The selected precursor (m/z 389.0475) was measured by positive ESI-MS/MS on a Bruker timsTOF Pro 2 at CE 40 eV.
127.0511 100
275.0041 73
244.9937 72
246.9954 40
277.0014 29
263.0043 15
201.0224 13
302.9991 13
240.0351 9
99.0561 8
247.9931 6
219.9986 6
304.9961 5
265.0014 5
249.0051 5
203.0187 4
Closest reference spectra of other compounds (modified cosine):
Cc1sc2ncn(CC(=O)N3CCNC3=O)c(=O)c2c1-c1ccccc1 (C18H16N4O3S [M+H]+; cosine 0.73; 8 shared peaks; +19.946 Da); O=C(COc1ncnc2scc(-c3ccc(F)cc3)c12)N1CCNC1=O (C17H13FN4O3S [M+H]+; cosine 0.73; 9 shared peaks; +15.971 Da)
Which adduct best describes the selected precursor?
[M+H]+
Predicted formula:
C17H13ClN4O3S
Main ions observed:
275.0041 C13H8ClN2OS+, 263.0043 C12H8ClN2OS+, 246.9954 C14H3N2OS+, 244.9937 C12H6ClN2S+, 127.0511 C5H7N2O2+
What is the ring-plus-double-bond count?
13
Suggested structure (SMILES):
O=C(COc1ncnc2scc(-c3ccc(Cl)cc3)c12)N1CCNC1=O
